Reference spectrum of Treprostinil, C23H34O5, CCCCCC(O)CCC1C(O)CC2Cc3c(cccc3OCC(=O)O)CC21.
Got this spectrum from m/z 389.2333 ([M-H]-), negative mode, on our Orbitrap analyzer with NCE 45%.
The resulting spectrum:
mz = { 213.1277,231.1381,313.2161,331.2264 };
intensity = { 2,3,9,100 };
ann = ["C15H17O-","C15H19O2-","C21H29O2-","C21H31O3-"]
